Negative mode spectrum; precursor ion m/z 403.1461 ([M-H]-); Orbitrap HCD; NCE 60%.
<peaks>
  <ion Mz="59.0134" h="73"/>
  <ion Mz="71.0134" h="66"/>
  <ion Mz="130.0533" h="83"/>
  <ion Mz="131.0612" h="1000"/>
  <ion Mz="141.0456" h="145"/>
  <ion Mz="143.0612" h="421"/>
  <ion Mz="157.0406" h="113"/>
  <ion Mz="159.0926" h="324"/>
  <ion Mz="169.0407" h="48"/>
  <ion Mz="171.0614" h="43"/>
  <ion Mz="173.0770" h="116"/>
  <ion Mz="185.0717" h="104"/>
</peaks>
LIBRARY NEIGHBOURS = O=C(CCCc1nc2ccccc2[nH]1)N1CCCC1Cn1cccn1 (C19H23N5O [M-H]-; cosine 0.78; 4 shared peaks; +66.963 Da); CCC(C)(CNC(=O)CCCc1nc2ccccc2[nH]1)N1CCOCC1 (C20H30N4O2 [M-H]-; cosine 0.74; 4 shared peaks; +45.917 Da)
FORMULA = C24H21FN2O3
PRECURSOR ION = C24H20FN2O3-
FRAGMENTS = 159.0926 C10H11N2-; 143.0612 C9H7N2-; 131.0612 C8H7N2-
DIAGNOSTIC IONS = 59.0134 = acetate or sugar cross-ring ion
GROUPS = carboxylic acid, amide, nitrile, benzene ring, aryl fluoride
SMILES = CC(C(=O)Nc1cc(C#N)ccc1CCCC(=O)O)c1ccc(F)c2ccccc12
NAME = ONO-AE3-208
